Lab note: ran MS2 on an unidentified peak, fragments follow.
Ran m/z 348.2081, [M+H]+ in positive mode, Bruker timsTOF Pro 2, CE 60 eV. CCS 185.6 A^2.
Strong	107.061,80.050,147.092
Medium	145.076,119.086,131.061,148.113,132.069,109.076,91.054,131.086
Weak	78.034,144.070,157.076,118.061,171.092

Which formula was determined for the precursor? C22H26N3O+. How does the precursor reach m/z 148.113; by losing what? C12H12N2O. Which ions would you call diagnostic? 91.054 = benzyl/tropylium. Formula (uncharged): C22H25N3O. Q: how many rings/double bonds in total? 12. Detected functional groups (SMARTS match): amide; tertiary amine; benzene ring; pyridine; alkyne. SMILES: C(#C)CCCC(=O)Nc1ncccc1CN1CCc2ccccc2CC1.
